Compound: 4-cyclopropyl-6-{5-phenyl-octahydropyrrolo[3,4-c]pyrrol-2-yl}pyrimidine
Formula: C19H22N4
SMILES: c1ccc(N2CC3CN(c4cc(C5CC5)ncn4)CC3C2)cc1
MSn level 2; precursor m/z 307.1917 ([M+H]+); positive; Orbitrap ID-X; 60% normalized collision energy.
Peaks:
SMALL, <5%: [94.0648 [C6H8N+],144.0805 [C10H10N+],158.0963 [C11H12N+],307.1924 [C19H23N4+]]
MEDIUM, 5-30%: [44.0493 [C2H6N+],120.0805 [C8H10N+],148.0867 [C8H10N3+],188.1182 [C11H14N3+]]
LARGE, >30%: [121.0757 [C7H9N2+]]
